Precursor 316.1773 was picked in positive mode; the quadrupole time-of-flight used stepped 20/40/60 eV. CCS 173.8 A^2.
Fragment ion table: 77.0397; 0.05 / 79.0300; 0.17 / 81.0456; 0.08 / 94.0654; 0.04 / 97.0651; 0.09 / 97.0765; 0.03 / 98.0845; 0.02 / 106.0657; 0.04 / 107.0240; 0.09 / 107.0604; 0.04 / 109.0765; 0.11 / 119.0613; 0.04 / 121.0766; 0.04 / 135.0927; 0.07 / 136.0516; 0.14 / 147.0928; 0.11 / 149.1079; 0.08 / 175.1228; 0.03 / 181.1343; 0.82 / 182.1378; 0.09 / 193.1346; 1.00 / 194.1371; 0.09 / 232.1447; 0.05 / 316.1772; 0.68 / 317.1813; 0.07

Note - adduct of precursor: [M+H]+. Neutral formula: C16H21N5O2. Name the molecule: (2S,4S)-4-methoxy-1-methyl-N-{[3-(1H-1,2,4-triazol-1-yl)phenyl]methyl}pyrrolidine-2-carboxamide. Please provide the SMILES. COC1CC(C(=O)NCc2cccc(-n3cncn3)c2)N(C)C1.
